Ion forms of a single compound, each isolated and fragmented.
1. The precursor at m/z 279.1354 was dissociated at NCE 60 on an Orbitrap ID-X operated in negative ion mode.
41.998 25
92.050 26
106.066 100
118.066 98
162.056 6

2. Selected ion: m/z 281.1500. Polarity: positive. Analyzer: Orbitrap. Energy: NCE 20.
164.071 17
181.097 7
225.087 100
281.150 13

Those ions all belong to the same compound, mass 280.1427 from 279.1354 as [M-H]-, 280.1427 from 281.1500 as [M+H]+.
1. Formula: C14H20N2O4
2. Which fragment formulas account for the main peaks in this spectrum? from the [M-H]- precursor, 162.056 C9H8NO2-, 118.066 C8H8N-, 106.066 C7H8N-, 92.050 C6H6N-, 41.998 CNO-
3. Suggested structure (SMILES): Cc1cc(CC(NC(=O)OC(C)(C)C)C(=O)O)ccn1
